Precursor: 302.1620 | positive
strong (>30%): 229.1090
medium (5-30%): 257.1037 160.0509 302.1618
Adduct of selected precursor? [M+H]+
Which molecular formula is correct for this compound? C15H19N5O2
Elemental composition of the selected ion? C15H20N5O2+
Functional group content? amide; pyridine; pyrrolidine; imidazole
Exam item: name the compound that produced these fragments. N,N-dimethyl-1-{3-methyl-3H-imidazo[4,5-b]pyridine-7-carbonyl}pyrrolidine-2-carboxamide
Best-matching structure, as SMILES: CN(C)C(=O)C1CCCN1C(=O)c1ccnc2c1ncn2C
Instrument: Bruker timsTOF Pro 2
Which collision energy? 20 eV
CCS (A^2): 236.2
